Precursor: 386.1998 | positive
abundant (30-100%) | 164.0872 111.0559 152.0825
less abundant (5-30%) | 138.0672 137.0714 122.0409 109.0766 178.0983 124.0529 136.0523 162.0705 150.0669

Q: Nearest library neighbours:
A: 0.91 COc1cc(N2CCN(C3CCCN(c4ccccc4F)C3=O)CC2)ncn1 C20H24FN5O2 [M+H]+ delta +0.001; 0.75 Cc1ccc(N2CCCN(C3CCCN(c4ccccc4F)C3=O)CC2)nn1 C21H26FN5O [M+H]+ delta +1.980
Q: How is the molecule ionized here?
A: [M+H]+
Q: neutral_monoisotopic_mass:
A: 385.1914
Q: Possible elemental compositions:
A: C15H27F4N5S (+0.5 ppm), C20H24FN5O2 (+2.9 ppm), C20H33ClNO2P (-3.2 ppm), C15H33ClN3O4P (+7.3 ppm), C22H27NO5 (+9.3 ppm); 58 CHNOPSFCl formulas within 10 ppm
Q: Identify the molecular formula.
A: C20H24FN5O2
Q: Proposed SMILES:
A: COc1cc(N2CCN(C3CCCN(c4cccc(F)c4)C3=O)CC2)ncn1
Q: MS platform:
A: Bruker timsTOF Pro 2
Q: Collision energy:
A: 60 eV
Q: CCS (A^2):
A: 187.5
